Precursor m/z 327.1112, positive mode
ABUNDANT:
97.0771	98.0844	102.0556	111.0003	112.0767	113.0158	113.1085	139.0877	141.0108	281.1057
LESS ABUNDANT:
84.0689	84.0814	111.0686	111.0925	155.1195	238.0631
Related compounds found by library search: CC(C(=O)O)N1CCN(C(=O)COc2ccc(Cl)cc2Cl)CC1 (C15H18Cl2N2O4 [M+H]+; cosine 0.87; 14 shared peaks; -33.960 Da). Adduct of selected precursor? [M+H]+. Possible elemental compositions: C8H19ClN8O2S (-0.3 ppm), C15H25Cl2FS (+0.4 ppm), C15H19ClN2O4 (+1.8 ppm), C13H18ClF3N2O2 (+9.3 ppm); 63 CHNOPSFCl formulas within 10 ppm. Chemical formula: C15H19ClN2O4. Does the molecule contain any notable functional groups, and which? carboxylic acid; amide; tertiary amine; benzene ring; piperazine; aryl chloride. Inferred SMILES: CC(C(=O)O)N1CCN(C(=O)COc2ccc(Cl)cc2)CC1. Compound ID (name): 2-{4-[2-(4-chlorophenoxy)acetyl]piperazin-1-yl}propanoic acid. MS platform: Bruker timsTOF Pro 2. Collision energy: 40 eV. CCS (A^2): 172.6.
